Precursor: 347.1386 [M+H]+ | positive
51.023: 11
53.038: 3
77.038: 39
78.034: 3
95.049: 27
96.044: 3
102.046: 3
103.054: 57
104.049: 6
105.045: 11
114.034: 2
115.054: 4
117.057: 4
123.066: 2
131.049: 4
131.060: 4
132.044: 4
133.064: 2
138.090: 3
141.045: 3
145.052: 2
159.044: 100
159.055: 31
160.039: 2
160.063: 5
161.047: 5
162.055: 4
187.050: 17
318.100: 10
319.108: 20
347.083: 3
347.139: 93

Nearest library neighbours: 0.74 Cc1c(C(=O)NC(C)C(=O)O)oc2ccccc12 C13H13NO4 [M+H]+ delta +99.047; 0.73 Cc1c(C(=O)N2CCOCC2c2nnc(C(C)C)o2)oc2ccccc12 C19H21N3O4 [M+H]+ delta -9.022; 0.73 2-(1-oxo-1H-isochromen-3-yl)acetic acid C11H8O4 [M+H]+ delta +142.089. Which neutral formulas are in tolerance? C21H18N2O3 (-1.2 ppm), C12H20FN6O3P (-1.5 ppm), C21H21ClF2 (+3.9 ppm), C11H27N2O6PS (-4.1 ppm); 40 CHNOPSFCl formulas within 5 ppm. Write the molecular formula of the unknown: C21H18N2O3. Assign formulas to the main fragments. 319.108 C19H15N2O3+, 159.055 C9H7N2O+, 159.044 C10H7O2+, 103.054 C8H7+, 77.038 C6H5+. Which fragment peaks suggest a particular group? 77.038 = phenyl. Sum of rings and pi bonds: 14. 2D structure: CCOc1ccc(NC(=O)c2oc3ccccc3c2C)c2cccnc12. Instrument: Orbitrap ID-X, MSn scans merged into one pseudo-MS2. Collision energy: stepped or merged NCE 20/40/45/60.
